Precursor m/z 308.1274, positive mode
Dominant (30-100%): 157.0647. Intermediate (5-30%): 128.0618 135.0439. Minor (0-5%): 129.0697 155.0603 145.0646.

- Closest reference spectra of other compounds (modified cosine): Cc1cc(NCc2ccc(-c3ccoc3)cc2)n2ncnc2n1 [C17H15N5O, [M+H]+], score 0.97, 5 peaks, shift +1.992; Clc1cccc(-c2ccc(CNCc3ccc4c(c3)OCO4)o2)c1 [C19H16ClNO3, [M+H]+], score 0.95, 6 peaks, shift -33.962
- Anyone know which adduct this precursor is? [M+H]+
- Candidate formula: C19H17NO3
- Propose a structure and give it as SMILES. COc1ccc(C(=O)NCc2ccc(-c3ccoc3)cc2)cc1
- Instrument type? Orbitrap ID-X
- Energy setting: NCE 60
